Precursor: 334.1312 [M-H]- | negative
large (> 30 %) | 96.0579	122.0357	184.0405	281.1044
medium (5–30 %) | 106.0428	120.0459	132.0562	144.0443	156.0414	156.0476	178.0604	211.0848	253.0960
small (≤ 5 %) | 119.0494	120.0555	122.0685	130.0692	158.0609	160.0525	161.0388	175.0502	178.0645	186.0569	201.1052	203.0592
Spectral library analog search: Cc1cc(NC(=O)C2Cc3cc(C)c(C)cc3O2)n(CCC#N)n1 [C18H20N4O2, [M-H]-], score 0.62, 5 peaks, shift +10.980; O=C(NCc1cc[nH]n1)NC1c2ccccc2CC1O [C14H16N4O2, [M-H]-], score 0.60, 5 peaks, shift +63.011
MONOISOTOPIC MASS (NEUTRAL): 335.1382
Composition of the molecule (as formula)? C18H17N5O2
What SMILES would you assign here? Cc1cc(NC(=O)Cc2coc(-c3ccccc3)n2)n(CCC#N)n1
Instrument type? Bruker timsTOF Pro 2
Which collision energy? 40 eV
Collision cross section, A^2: 189.7
